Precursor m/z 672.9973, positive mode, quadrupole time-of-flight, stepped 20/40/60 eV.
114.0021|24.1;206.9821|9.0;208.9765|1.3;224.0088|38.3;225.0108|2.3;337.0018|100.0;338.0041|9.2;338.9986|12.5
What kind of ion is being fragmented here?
[2M+H]+
Which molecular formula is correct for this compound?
C12H8ClF3N2O2S
Annotated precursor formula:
C24H17Cl2F6N4O4S2+
Contained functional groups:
amide; benzene ring; thiazole; trifluoromethyl; aryl chloride
Q: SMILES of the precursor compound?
O=C(NCc1csc(=O)[nH]1)c1ccc(Cl)c(C(F)(F)F)c1
